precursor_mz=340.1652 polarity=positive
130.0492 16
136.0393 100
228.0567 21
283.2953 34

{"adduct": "[M+H]+", "formula": "C19H21N3O3", "precursor_ion": "C19H22N3O3+", "name": "N-(1-benzyl-2-oxopiperidin-3-yl)-2-hydroxy-4-methylpyridine-3-carboxamide", "smiles": "Cc1ccnc(O)c1C(=O)NC1CCCN(Cc2ccccc2)C1=O", "instrument": "Bruker timsTOF Pro 2", "collision_energy": "60 eV", "ccs": "263.7"}
